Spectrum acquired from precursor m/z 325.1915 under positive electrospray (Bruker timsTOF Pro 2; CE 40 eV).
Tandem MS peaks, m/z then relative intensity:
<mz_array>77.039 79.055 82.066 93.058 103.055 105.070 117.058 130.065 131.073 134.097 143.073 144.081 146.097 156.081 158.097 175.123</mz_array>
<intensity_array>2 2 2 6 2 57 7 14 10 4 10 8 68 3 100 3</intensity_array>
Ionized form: [M+H]+. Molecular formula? C20H24N2O2. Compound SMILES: CC(C(=O)N1CCC(O)(Cc2ccccn2)CC1)c1ccccc1. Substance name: (2R)-1-{4-hydroxy-4-[(pyridin-2-yl)methyl]piperidin-1-yl}-2-phenylpropan-1-one.
